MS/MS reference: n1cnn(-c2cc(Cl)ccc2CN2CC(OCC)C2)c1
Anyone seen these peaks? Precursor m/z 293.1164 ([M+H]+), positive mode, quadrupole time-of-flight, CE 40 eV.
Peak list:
Strong (>30%): [157.064 / 192.033 [C9H7ClN3+]]
Medium (5-30%): [165.022]
Weak (<5%): [102.047 / 103.042 [C7H5N+] / 130.053]
CCS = 167.9
